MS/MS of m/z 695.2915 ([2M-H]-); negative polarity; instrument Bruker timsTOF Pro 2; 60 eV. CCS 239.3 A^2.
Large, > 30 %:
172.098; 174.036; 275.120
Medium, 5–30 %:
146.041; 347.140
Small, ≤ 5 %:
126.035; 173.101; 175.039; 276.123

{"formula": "C18H21FN2O4", "smiles": "C1COC(CN(CCC(=O)O)C(=O)Cc2c[nH]c3ccc(F)cc23)C1"}
